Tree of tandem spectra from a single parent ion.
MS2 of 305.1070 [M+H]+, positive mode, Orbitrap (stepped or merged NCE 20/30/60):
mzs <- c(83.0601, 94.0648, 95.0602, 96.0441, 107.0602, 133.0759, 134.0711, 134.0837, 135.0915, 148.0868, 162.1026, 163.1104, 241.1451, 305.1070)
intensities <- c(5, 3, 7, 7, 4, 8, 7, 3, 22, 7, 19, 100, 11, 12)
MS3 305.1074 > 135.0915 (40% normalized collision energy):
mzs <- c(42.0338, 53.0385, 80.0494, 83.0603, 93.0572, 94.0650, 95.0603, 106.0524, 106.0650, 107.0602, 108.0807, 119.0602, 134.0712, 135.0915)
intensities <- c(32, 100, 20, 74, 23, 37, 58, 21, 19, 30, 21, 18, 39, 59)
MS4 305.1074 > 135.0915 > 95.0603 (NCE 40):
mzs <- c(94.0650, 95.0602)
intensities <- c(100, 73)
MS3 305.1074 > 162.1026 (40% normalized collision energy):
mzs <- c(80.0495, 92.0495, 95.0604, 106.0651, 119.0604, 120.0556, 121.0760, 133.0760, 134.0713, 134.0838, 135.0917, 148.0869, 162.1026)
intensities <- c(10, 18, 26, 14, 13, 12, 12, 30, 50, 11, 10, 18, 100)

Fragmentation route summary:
C14H17N4O2S+ -(C6H6N2O2S)-> C8H11N2+ -(C3H4)-> C5H7N2+
C14H17N4O2S+ -(C5H5NO2S)-> C9H12N3+
formula: C14H16N4O2S
smiles: Cn1cc(C2=CCCN(S(=O)(=O)c3ccccn3)C2)cn1
